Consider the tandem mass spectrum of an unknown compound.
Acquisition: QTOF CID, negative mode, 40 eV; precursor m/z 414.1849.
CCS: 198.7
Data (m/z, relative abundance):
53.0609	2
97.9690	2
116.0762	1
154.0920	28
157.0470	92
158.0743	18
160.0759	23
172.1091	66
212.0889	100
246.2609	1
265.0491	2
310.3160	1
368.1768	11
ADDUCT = [M+HCOO]-
FORMULA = C18H25F2N3O3
SMILES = C(=O)(NCCN1CCOCC1)NC1CCCc2cc(OC(F)F)ccc21
